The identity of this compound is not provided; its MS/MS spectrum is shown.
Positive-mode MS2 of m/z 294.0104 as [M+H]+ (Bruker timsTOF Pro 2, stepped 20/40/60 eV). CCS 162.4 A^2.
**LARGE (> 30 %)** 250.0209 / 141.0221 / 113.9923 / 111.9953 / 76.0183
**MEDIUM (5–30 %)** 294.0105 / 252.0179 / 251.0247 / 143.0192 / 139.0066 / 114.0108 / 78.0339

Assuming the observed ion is [M+H]+, M is 294.0104 - 1.0073 = 293.0031 Da.
Got 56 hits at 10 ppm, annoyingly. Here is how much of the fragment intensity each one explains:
C12H8ClN3O2S +1.9 ppm, 77%
C11H8N3O3PS +2.5 ppm, 74%
C9H7Cl2F2N5 -5.2 ppm, 68%
C9H6ClF2N3O4 +5.6 ppm, 68%
C6H8F4N3O2PS +6.9 ppm, 74%
Assigned: C12H8ClN3O2S; ppm error +1.9; rings + double bonds 10.
Working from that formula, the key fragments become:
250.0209 C11H9ClN3S+, loss of CO2
114.0108 C5H5ClN+, loss of C7H4N2O2S
111.9953 C5H3ClN+, loss of C7H6N2O2S
78.0339 C5H4N+, loss of C7H5ClN2O2S
76.0183 C5H2N+, loss of C7H7ClN2O2S
Structural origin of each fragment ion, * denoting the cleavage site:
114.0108 *c1ccc(Cl)cn1
111.9953 *c1ccc(Cl)cn1
78.0339 *c1ccc(*)nc1
76.0183 *c1ccc(*)nc1
Correct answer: c1(Cn2nc(-c3cccs3)oc2=O)ccc(Cl)cn1 with formula C12H8ClN3O2S
